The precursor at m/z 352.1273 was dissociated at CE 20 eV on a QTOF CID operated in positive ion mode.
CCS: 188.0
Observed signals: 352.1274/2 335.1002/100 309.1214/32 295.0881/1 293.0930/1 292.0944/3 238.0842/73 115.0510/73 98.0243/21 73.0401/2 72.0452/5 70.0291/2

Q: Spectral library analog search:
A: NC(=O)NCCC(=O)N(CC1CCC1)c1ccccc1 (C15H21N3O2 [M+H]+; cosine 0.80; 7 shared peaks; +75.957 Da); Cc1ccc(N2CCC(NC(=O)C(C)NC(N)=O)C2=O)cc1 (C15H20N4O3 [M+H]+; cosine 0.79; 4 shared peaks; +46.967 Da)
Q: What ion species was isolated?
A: [M+H]+
Q: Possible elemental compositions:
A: C9H18ClF4N7O (+0.8 ppm), C17H16F3N3O2 (+1.6 ppm), C14H23ClFN3O2S (+4.8 ppm); 80 CHNOPSFCl formulas within 10 ppm
Q: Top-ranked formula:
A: C17H16F3N3O2
Q: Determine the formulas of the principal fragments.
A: 335.1002 C17H14F3N2O2+, 309.1214 C16H16F3N2O+, 238.0842 C13H11F3N+, 115.0510 C4H7N2O2+, 98.0243 C4H4NO2+
Q: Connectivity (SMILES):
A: c1(-c2ccccc2)ccc(NC(=O)CCNC(N)=O)cc1C(F)(F)F
